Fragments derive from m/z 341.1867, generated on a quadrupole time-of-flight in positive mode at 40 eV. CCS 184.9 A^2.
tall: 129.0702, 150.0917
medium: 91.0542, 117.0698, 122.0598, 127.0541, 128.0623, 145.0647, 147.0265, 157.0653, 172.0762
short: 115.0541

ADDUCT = [M+H]+
NEUTRAL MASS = 340.1787
CANDIDATE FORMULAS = C20H24N2O3 (+2.1 ppm), C11H29N6O2PS (-4.7 ppm), C20H27ClF2 (+7.3 ppm), C10H28N8OS2 (-9.8 ppm); 41 CHNOPSFCl formulas within 10 ppm
FORMULA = C20H24N2O3
PRECURSOR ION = C20H25N2O3+
FRAGMENTS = 172.0762 C11H10NO+, 150.0917 C9H12NO+, 129.0702 C10H9+
DIAGNOSTIC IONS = 91.0542 = benzyl/tropylium
SMILES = CCn1c(C)cc(C(=O)N2CC(C(=O)O)C(c3ccccc3)C2)c1C
